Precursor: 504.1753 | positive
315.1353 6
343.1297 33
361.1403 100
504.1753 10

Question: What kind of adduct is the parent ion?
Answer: [M+H]+
Question: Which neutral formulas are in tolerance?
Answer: C26H20F3N7O (-0.2 ppm), C16H27F6N3O8 (-4.4 ppm), C19H25F3N7O4P (+4.5 ppm); 179 CHNOPSFCl formulas within 5 ppm
Question: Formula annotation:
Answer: C26H20F3N7O
Question: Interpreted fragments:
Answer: 315.1353 C18H15N6+
Question: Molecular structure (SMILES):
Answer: Cc1ccc(C(=O)Nc2cccc(C(F)(F)F)c2)cc1Nc1nc(-c2cccnc2)nc2c1cnn2C
Question: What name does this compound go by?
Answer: NVP-BHG712
Question: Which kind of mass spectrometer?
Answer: Orbitrap ID-X
Question: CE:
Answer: NCE 30%
